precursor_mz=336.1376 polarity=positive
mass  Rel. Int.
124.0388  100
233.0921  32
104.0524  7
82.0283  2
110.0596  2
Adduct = [M+H]+
Formula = C16H21N3O3S
Fragments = 233.0921 C12H13N2O3+; 124.0388 C6H6NO2+; 104.0524 C4H10NS+
Smiles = Cc1noc(C)c1C(=O)NCC(c1ccoc1)N1CCSCC1
Instrument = Orbitrap ID-X
Collision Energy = 30% (normalized)
